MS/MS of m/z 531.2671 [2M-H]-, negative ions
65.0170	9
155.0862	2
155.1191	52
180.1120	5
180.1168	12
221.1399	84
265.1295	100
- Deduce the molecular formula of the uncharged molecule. C12H18N4O3
- Assign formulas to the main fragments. 265.1295 C12H17N4O3-, 155.1191 C8H15N2O-
- Functional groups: carboxylic acid, amide, tertiary amine, pyrrolidine, pyrazole
- In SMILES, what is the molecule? C(=O)(Nc1cc(C(=O)O)[nH]n1)C1CCN(C)C1CC
- Identify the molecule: rac-3-[(2R,3S)-2-ethyl-1-methylpyrrolidine-3-amido]-1H-pyrazole-5-carboxylic acid
- Instrument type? Bruker timsTOF Pro 2
- Collision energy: 40 eV
- CCS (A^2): 242.9
